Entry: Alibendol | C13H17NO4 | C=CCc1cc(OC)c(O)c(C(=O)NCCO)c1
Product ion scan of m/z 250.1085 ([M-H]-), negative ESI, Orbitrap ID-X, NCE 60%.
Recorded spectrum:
41.998; I=8 / 108.021; I=13 / 119.049; I=4 / 122.037; I=6 / 131.049; I=12 / 136.016; I=4 / 147.044; I=5 / 148.052; I=21 / 149.060; I=65 / 162.068; I=3 / 174.055; I=2 / 175.039; I=5 / 175.075; I=5 / 177.042; I=31 / 191.071; I=2 / 218.081; I=100
